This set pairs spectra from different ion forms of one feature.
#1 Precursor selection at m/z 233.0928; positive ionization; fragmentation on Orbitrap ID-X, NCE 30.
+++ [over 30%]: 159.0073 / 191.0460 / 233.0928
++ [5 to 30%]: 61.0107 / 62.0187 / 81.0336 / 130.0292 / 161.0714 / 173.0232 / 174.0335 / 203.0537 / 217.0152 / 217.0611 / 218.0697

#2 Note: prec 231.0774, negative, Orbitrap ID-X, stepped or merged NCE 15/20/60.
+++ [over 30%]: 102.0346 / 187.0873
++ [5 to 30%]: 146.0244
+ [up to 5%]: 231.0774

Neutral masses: 232.0855 from 233.0928 as [M+H]+; 232.0847 from 231.0774 as [M-H]-.
formula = C12H12N2O3
fragments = from the [M+H]+ precursor, 218.0697 C11H10N2O3+; 217.0611 C11H9N2O3+; 191.0460 C9H7N2O3+; 161.0714 C9H9N2O+; 130.0292 C8H4NO+
smiles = CC(C)n1nc(C(=O)O)c2ccccc2c1=O
